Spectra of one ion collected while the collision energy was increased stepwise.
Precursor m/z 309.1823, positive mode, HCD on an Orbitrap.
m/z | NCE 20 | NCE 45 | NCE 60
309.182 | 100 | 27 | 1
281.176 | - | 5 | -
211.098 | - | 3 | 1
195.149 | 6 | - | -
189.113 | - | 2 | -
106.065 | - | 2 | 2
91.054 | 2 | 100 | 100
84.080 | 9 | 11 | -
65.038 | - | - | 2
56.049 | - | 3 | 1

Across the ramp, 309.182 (C17H21N6+) is the base peak at the low end and 91.054 (C7H7+) at the high end.
Q: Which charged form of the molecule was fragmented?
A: [M+H]+
Q: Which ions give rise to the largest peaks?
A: 91.054 C7H7+, 84.080 C5H10N+
Q: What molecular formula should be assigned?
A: C17H20N6
Q: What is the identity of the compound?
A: 3H-[1,2,3]Triazolo[4,5-d]pyrimidine, 7-(4-methyl-1-piperidinyl)-3-(phenylmethyl)-
Q: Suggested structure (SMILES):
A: CC1CCN(c2ncnc3c2nnn3Cc2ccccc2)CC1
